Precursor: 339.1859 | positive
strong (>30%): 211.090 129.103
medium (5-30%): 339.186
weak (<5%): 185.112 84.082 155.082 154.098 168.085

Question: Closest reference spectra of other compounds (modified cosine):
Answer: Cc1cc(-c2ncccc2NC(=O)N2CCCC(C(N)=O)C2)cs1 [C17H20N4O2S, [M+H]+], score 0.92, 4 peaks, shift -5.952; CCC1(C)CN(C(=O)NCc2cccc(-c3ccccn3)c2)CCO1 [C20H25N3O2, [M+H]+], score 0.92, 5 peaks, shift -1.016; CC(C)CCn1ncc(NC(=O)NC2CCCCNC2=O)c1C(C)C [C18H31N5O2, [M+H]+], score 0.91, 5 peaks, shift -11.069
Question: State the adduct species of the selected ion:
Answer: [M+H]+
Question: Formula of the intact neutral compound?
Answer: C16H26N4O2S
Question: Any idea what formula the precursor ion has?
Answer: C16H27N4O2S+
Question: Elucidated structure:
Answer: CC(C)(C)c1csc(CCNC(=O)NC2CCCCNC2=O)n1
Question: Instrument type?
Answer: Bruker timsTOF Pro 2
Question: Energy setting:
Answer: 20 eV
Question: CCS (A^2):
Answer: 181.9
